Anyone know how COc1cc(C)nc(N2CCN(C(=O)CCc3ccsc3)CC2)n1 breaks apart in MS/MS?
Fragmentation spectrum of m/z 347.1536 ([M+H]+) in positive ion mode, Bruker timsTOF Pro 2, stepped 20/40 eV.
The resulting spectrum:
strong (>30%): 347.1548 [C17H23N4O2S+] 209.1403 [C10H17N4O+] 166.0983 [C8H12N3O+]
medium (5-30%): 111.0273 [C6H7S+] 97.0115 [C5H5S+]
weak (<5%): 140.0826 [C6H10N3O+]
